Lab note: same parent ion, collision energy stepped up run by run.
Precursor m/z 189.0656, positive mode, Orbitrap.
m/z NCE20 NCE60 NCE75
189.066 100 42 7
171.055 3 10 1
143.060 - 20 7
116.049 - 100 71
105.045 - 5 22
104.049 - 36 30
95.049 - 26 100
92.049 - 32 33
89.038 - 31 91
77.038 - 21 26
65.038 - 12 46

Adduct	[M+H]+
Formula	C10H8N2O2
Smiles	O=C(O)c1cn(-c2ccccc2)cn1
